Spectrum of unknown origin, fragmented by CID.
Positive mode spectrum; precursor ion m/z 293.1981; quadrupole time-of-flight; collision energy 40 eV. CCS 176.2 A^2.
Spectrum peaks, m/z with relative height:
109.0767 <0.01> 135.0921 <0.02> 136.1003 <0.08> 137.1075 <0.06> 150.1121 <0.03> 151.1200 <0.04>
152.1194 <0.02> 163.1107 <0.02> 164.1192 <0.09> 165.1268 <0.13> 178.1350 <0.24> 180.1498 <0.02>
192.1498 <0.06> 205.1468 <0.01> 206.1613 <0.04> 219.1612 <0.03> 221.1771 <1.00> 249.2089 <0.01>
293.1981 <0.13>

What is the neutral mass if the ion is [M+H]+? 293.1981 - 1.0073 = 292.1908 Da.
Candidates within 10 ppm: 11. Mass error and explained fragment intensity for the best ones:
C13H29N2O3P -2.6 ppm, 82%
C15H24N4O2 +3.1 ppm, 98%
C8H21FN10O +8.4 ppm, 95%
Since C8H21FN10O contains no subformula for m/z 249.2089, and C15H24N4O2 yields C14H25N4+, the latter is preferred.
Top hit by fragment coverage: C15H24N4O2 [+3.1 ppm, RDBE 6]
The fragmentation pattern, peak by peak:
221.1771 C12H21N4+, loss of C3H4O2
219.1612 C12H19N4+, loss of C3H6O2
192.1498 C11H18N3+, loss of C4H7NO2
178.1350 C10H16N3+, loss of C5H9NO2
164.1192 C9H14N3+, loss of C6H11NO2
137.1075 C8H13N2+, loss of C7H12N2O2
136.1003 C8H12N2+, loss of C7H13N2O2
Cleaved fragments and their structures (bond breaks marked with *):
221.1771 *N1CCN(c2cc(C)nc(C(C)C)n2)CC1
219.1612 *N1CCN(c2cc(C)nc(C(C)C)n2)CC1
137.1075 *c1cc(C)nc(C(C)C)n1
136.1003 *c1cc(C)nc(C(C)C)n1
What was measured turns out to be C(C)(C)c1nc(C)cc(N2CCN(C(C)C(=O)O)CC2)n1, i.e. C15H24N4O2.
